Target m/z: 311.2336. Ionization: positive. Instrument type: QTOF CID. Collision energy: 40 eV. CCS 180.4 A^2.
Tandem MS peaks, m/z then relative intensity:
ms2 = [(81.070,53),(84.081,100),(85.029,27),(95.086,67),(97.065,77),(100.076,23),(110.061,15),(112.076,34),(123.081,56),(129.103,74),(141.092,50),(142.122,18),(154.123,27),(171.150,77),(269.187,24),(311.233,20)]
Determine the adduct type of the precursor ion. [M+H]+. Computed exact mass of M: 310.2256. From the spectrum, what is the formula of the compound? C17H30N2O3. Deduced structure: CC1CN(C(=O)CCC2CCCCO2)CC1N1CCOCC1.
